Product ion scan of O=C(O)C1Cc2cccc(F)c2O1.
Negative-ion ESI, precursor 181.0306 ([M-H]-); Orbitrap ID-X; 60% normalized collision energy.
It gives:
              Ion m/z    relative abundance            assignment
=================================================================
              89.0391                   100                 C7H5-
             137.0401                    65               C8H6FO-
             135.0245                    13               C8H4FO-
             111.0246                    13               C6H4FO-
             117.0340                    10                C8H5O-
              65.0027                     7
             109.0453                     6                C7H6F-
              91.0184                     6                C6H3O-
              67.0184                     3
             115.0184                     3                C8H3O-
